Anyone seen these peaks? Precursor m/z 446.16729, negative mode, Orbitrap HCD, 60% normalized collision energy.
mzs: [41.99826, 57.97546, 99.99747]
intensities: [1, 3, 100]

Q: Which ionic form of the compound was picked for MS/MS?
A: [M-H]-
Q: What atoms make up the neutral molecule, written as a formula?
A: C21H26FN5O3S
Q: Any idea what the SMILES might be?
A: CC(C)(C)OC(=O)NC1CCN(C(c2cccc(F)c2)c2sc3ncnn3c2O)CC1
